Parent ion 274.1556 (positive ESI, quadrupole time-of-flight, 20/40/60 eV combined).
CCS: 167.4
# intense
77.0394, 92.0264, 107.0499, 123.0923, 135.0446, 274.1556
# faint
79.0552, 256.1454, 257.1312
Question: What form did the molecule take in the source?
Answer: [M+H]+
Question: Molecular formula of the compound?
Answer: C15H19N3O2
Question: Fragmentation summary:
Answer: 135.0446 C8H7O2+, 123.0923 C7H11N2+, 107.0499 C7H7O+, 79.0552 C6H7+, 77.0394 C6H5+
Question: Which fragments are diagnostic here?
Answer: 135.0446 = methylenedioxybenzyl or methoxybenzoyl, 77.0394 = phenyl
Question: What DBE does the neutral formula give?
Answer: 8
Question: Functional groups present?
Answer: amide, methoxy, benzene ring, pyrazole
Question: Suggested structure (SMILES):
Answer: c1(OC)cccc(C(=O)NCCc2cc(C)n(C)n2)c1
